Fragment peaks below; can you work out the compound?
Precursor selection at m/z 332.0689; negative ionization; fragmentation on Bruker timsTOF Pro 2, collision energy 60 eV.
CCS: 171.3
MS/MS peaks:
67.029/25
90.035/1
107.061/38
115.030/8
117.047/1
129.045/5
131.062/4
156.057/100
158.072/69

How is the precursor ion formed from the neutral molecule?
[M-H]-
Proposed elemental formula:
C13H14F3N3O2S
What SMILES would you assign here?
O=S(=O)(CCCC(F)(F)F)Nc1cccc(-n2ccnc2)c1
Name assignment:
4,4,4-trifluoro-N-[3-(1H-imidazol-1-yl)phenyl]butane-1-sulfonamide
